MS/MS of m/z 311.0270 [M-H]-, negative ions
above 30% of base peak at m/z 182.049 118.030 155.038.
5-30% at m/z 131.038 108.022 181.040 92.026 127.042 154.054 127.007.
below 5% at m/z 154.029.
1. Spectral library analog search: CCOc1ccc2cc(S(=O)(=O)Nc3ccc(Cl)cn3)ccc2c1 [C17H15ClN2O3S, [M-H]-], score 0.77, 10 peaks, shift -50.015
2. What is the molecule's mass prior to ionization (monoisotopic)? 312.0335
3. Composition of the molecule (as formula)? C13H13ClN2O3S
4. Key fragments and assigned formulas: 127.007 C5H4ClN2-
5. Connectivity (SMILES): CCOc1ccc(S(=O)(=O)Nc2ccc(Cl)cn2)cc1
6. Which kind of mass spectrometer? Bruker timsTOF Pro 2
7. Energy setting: 60 eV
8. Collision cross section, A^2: 172.2
